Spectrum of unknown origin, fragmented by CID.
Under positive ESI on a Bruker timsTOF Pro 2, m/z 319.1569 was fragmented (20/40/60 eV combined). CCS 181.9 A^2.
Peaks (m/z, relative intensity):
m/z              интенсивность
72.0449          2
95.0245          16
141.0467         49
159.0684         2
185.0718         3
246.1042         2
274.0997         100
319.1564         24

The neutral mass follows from [M+H]+ as 319.1569 - 1.0073 = 318.1496 Da.
Considering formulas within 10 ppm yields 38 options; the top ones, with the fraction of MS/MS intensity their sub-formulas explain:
C17H23N2O2P -0.3 ppm, 100%
C9H19FN10S -0.8 ppm, 100%
C16H19FN4O2 +1.3 ppm, 100%
C19H18N4O +4.9 ppm, 100%
While C16H19FN4O2 and C19H18N4O explain an equal share of the peaks, the assignment goes to C16H19FN4O2 (+1.3 ppm, RDBE 9).
Candidate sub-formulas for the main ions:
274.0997 C14H13FN3O2+, loss of dimethylamine or ethylamine (C2H7N)
141.0467 C6H6FN2O+, loss of C10H14N2O
95.0245 C4H3N2O+, loss of C12H17FN2O
Annotation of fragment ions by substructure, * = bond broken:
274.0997 *C(=O)c1ccc(C)c(NC(=O)c2cnn(CCF)c2)c1
141.0467 *C(=O)c1cnn(CCF)c1
95.0245 *C(=O)c1cnn(*)c1
Formula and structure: C16H19FN4O2; Cc1ccc(C(=O)N(C)C)cc1NC(=O)c1cnn(CCF)c1
